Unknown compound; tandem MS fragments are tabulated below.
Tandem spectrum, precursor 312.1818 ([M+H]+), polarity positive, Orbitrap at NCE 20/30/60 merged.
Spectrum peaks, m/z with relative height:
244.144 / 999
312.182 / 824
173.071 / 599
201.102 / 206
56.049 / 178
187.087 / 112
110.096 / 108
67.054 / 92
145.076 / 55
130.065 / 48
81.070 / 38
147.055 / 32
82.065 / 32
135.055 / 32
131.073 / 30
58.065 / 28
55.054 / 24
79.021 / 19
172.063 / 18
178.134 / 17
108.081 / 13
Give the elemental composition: C17H21N5O
Which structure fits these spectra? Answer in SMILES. [nH]1c(=O)n(C2CCN(CCn3cccn3)CC2)c2ccccc12
